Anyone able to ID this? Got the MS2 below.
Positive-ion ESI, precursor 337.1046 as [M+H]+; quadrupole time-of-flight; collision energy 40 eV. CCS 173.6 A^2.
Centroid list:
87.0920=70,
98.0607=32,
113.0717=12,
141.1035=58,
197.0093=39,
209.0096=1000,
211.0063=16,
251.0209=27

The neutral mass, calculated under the [M+H]+ assumption, is 337.1046 - 1.0073 = 336.0973 Da.
Mass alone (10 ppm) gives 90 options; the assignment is C13H16ClF3N4O, error +2.5 ppm, RDBE 6.
Peak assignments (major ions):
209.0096 C7H5ClF3N2+, loss of C6H12N2O
197.0093 C6H5ClF3N2+, loss of C7H12N2O
141.1035 C7H13N2O+, loss of C6H4ClF3N2
98.0607 C5H8NO+, loss of C8H9ClF3N3
87.0920 C4H11N2+, loss of C9H6ClF3N2O
We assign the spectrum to 3-{[3-chloro-5-(trifluoromethyl)pyridin-2-yl]amino}-1-(piperazin-1-yl)propan-1-one, formula C13H16ClF3N4O, SMILES c1(NCCC(=O)N2CCNCC2)ncc(C(F)(F)F)cc1Cl.
